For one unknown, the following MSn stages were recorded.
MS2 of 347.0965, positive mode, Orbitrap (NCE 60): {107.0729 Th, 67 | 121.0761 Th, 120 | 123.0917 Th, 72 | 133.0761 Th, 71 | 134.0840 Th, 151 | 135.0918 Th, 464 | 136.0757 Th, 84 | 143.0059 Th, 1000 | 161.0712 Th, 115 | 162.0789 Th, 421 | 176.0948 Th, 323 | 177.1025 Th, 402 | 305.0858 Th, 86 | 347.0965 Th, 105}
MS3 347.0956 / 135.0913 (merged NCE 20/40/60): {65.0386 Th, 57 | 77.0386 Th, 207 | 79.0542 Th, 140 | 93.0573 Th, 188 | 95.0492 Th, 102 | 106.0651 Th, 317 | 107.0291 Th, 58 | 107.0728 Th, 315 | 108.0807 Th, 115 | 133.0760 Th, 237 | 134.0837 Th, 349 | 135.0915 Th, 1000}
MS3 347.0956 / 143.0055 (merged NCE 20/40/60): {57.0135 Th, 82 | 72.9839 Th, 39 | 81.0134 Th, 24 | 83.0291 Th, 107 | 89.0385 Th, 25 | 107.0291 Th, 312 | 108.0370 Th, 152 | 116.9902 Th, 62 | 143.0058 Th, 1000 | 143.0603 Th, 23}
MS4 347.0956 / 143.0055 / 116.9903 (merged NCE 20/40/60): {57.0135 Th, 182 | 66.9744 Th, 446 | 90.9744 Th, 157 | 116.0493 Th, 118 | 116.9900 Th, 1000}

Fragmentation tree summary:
C18H17ClFN2O2+, minus C10H6ClFO2 gives C8H11N2+
C18H17ClFN2O2+, minus C11H12N2O2 gives C7H5ClF+, minus C2H2 gives C5H3ClF+
ADDUCT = [M+H]+
FORMULA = C18H16ClFN2O2
NAME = 2-(2-CHLORO-6-FLUOROPHENYL)-N-(1-METHYL-2-OXO-1,2,3,4-TETRAHYDROQUINOLIN-6-YL)ACETAMIDE
SMILES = CN1C(=O)CCc2cc(NC(=O)Cc3c(F)cccc3Cl)ccc21
